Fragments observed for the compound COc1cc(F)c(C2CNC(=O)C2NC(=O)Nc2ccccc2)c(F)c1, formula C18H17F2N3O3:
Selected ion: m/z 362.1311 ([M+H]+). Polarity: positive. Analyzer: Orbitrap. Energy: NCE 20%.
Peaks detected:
186.0727 700
243.0942 999
